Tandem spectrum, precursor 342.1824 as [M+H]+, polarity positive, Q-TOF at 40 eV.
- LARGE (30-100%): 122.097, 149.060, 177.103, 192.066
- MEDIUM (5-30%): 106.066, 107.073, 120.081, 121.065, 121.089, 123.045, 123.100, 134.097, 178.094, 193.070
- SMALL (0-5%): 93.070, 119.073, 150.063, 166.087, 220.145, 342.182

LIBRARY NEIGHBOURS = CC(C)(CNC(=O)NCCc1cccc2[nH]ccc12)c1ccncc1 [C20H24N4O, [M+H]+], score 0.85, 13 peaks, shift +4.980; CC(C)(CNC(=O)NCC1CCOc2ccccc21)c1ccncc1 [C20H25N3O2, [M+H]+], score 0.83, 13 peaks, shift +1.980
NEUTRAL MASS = 341.1739
FORMULA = C19H23N3O3
GROUPS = phenol; urea; benzene ring; pyridine
SMILES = O=C(NCC(C)(C)c1ccncc1)N1CCOc2cc(O)ccc2C1
NAME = 8-hydroxy-N-[2-methyl-2-(pyridin-4-yl)propyl]-2,3,4,5-tetrahydro-1,4-benzoxazepine-4-carboxamide
